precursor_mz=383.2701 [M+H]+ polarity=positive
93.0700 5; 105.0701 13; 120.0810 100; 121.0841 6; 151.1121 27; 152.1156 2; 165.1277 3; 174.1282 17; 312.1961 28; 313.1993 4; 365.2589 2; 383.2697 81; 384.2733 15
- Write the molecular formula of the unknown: C24H34N2O2
- Molecular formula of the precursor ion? C24H35N2O2+
- Can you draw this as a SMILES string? O=C(CC12CC3CC(CC(O)(C3)C1)C2)NCc1ccccc1CN1CCCC1
- MS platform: Bruker timsTOF Pro 2
- Which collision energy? 40 eV
- Collision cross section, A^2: 188.5
